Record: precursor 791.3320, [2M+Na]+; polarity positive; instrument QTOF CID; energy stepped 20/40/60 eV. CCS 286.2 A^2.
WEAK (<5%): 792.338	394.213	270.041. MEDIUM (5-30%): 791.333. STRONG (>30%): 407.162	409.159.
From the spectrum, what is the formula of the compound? C21H25ClN4O.
